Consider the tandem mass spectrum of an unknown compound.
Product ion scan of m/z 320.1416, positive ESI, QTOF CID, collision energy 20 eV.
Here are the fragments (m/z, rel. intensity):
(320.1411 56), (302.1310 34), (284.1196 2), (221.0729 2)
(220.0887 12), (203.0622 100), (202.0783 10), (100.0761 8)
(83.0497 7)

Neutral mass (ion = [M+H]+): 320.1416 - 1.0073 = 319.1343 Da.
At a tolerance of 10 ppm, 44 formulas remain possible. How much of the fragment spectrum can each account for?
C17H22NO3P +1.9 ppm, 100%
C16H18FN3O3 +3.5 ppm, 99%
C11H21N5O4S +9.1 ppm, 100%
No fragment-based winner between C16H18FN3O3 and C17H22NO3P; C16H18FN3O3 is assigned (+3.5 ppm, RDBE 9).
Fragment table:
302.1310 C16H17FN3O2+, loss of water (H2O)
220.0887 C11H11FN3O+, loss of C5H8O2
203.0622 C11H8FN2O+, loss of C5H11NO2
202.0783 C11H9FN3+, loss of C5H10O3
100.0761 C5H10NO+, loss of C11H9FN2O2
83.0497 C5H7O+, loss of C11H12FN3O2
Fragmentation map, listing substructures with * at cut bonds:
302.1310 *C1COCCC1NC(=O)c1cc(-c2ccc(F)cc2)n(C)n1
220.0887 *NC(=O)c1cc(-c2ccc(F)cc2)n(C)n1
203.0622 *C(=O)c1cc(-c2ccc(F)cc2)n(C)n1
100.0761 *NC1CCOCC1*
Assigned: rac-5-(4-fluorophenyl)-N-[(3R,4S)-3-hydroxyoxan-4-yl]-1-methyl-1H-pyrazole-3-carboxamide / C16H18FN3O3 / Cn1nc(C(=O)NC2CCOCC2O)cc1-c1ccc(F)cc1
